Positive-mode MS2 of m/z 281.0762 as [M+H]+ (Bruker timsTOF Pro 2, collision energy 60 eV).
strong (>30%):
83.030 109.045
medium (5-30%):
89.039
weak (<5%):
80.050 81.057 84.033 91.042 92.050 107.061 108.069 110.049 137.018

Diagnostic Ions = 109.045 = fluorobenzyl
Formula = C13H13FN2O2S
Rdbe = 8
Smiles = Cc1cccnc1NS(=O)(=O)Cc1cccc(F)c1
